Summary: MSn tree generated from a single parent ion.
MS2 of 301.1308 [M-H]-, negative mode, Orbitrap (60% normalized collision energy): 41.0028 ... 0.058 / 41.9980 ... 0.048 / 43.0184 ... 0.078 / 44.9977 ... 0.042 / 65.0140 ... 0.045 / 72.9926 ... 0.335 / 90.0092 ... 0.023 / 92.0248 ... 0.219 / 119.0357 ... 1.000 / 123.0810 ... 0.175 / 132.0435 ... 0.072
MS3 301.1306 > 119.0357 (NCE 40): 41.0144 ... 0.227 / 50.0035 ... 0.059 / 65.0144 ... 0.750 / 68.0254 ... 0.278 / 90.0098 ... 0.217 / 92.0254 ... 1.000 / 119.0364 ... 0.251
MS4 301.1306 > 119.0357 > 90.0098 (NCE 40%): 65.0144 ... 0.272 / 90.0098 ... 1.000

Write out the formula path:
C15H17N4O3- -(C10H14O3)-> C5H3N4- -(CH3N)-> C4N3-
- Best-fit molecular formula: C15H18N4O3
- Structure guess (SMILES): N#Cc1cncnc1N1CCC(C2CCC(C(=O)O)O2)CC1
